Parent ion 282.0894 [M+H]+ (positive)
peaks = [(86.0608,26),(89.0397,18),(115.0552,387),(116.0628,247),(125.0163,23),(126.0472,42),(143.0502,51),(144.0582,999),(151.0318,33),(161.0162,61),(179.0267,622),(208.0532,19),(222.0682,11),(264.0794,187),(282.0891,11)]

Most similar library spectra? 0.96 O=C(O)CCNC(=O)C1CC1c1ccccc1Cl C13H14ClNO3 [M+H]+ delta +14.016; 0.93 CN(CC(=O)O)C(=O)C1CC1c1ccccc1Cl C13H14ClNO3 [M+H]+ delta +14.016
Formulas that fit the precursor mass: C9H13F2N3O5 (-0.7 ppm), C14H16ClNO3 (+0.9 ppm), C10H9F2N7O (-5.5 ppm), C9H16FN3O4S (-8.7 ppm), C12H15ClF3NO (+9.6 ppm); 31 CHNOPSFCl formulas within 10 ppm
Formula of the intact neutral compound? C14H16ClNO3
Formula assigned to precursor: C14H17ClNO3+
Name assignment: 3-{[2-(2-chlorophenyl)cyclopropyl]formamido}-2-methylpropanoic acid
Write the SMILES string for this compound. CC(CNC(=O)C1CC1c1ccccc1Cl)C(=O)O
Instrument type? Bruker timsTOF Pro 2
Energy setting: 20/40/60 eV combined
Collision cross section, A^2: 161.1
